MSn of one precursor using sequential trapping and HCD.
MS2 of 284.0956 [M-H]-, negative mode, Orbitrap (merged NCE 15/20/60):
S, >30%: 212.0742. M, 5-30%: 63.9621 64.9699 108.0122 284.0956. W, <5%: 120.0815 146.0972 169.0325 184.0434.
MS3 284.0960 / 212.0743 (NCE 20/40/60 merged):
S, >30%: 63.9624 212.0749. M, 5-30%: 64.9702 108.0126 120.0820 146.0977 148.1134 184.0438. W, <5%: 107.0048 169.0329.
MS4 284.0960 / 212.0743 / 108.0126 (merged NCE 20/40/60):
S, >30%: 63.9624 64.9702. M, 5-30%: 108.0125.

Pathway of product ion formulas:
C13H18NO4S-, minus C3H4O2 gives C10H14NO2S-, minus C8H8 gives C2H6NO2S-
Which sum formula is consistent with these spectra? C13H19NO4S
Output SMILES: CCN(CCC(=O)O)S(=O)(=O)c1ccc(C)c(C)c1
